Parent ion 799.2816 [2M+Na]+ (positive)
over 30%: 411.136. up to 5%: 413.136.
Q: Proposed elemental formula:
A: C20H24N2O4S
Q: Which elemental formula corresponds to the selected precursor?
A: C40H48N4NaO8S2+
Q: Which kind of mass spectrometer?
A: Bruker timsTOF Pro 2
Q: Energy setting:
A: 40 eV
Q: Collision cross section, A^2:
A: 278.6
